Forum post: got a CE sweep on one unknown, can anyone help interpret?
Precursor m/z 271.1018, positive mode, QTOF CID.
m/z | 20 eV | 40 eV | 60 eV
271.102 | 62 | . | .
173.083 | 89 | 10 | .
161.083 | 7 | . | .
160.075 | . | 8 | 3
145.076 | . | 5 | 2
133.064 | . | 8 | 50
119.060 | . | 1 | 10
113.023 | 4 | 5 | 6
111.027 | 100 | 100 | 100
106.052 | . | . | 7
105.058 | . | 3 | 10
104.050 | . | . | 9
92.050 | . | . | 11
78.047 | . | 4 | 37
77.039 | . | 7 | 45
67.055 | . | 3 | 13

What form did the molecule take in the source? [M+H]+
Exercise: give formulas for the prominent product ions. 173.083 C9H9N4+, 111.027 C6H7S+, 92.050 C6H6N+, 78.047 C6H6+, 77.039 C6H5+
Formula: C14H14N4S
What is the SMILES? Cc1ccc(CNc2cccc(-c3nnc[nH]3)c2)s1
